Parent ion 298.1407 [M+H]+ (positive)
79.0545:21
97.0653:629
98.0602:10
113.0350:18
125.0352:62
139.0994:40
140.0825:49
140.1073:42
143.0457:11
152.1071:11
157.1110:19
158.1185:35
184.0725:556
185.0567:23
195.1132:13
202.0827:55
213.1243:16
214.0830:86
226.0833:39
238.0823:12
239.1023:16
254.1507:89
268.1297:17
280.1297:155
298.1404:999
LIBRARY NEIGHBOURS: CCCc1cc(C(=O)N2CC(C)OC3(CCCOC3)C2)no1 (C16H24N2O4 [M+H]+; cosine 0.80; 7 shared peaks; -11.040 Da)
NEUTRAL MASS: 297.1325
FORMULA: C13H19N3O5
SMILES: Cc1nn(CC(=O)N2CCOC(C3CCCO3)C2)c(=O)o1
NAME: 5-methyl-3-{2-oxo-2-[2-(oxolan-2-yl)morpholin-4-yl]ethyl}-2,3-dihydro-1,3,4-oxadiazol-2-one
INSTRUMENT: Bruker timsTOF Pro 2
COLLISION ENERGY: 20 eV
CCS: 163.3
